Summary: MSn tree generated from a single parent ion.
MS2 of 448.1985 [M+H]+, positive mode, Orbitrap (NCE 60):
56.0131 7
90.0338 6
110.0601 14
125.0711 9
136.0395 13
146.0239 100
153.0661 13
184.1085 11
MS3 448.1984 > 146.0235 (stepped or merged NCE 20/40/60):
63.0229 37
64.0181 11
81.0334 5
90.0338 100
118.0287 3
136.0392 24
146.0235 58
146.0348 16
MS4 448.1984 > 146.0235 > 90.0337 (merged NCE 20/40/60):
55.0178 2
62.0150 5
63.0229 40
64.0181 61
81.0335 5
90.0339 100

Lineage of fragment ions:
C24H26N5O4+ -(C16H22N4O2)-> C8H4NO2+ -(C2O2)-> C6H4N+
1. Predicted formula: C24H25N5O4
2. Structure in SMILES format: CN1C(=O)NC2(CCN(C(=O)Nc3cccc(C(=O)N4CCc5ccccc54)c3)CC2)C1=O
